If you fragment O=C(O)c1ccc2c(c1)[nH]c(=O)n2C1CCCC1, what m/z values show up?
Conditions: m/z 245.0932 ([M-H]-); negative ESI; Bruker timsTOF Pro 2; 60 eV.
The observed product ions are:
104.0384,5 C6H4N2-
130.0537,9 C8H6N2-
132.0334,53 C7H4N2O-
133.0416,100 C7H5N2O-
143.0617,2 C9H7N2-
CCS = 156.4
